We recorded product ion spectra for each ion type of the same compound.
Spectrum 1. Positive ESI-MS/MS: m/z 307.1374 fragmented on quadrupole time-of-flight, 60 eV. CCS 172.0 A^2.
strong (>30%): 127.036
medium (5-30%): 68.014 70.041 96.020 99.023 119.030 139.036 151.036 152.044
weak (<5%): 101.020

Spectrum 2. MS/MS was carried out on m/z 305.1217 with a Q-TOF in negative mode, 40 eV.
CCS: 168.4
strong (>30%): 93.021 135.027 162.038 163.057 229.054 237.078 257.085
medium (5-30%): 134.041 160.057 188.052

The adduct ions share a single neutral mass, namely 306.1301 from 307.1374 as [M+H]+, 306.1290 from 305.1217 as [M-H]-.
FORMULA	C15H16F2N4O
FRAGMENTS	from the [M-H]- precursor, 257.085 C13H10FN4O-; 237.078 C13H9N4O-; 229.054 C11H6FN4O-; 162.038 C9H5FNO-; 93.021 C3HN4-
SMILES	CCn1nncc1C(=O)NC1(c2ccc(F)cc2F)CCC1
